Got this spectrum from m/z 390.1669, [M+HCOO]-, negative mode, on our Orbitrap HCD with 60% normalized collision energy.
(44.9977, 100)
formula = C18H23N3O4
smiles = CC(=O)NCC1CN(C(=O)c2ccc3c(c2)CCC(=O)N3C)CCO1
